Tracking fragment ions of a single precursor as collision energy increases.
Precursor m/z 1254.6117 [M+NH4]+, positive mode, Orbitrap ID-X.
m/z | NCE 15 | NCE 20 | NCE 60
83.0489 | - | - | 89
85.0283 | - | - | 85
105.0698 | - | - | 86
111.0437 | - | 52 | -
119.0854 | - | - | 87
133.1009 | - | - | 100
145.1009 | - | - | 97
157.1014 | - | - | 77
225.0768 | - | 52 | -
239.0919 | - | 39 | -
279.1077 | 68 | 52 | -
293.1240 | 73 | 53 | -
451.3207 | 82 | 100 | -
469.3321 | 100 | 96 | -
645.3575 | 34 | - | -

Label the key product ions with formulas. 293.1240 C12H21O8+; 279.1077 C11H19O8+; 111.0437 C6H7O2+; 85.0283 C4H5O2+; 83.0489 C5H7O+
Empirical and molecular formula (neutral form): C58H92O28
Is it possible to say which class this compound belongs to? Terpene glycosides
Structure, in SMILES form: CC1OC(OC2C(O)COC(OC3C(C)OC(OC4C(OC(=O)C56CCC(C)(C)CC5C5=CCC7C8(C)CC(O)C(OC9OC(C(=O)O)C(O)C(O)C9O)C(C)(CO)C8C(O)CC7(C)C5(C)CC6)OCC(O)C4O)C(O)C3O)C2O)C(O)C(O)C1O
What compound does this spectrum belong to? Butyroside C
Taxa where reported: Mimusops laurifolia, Mimusops elengi
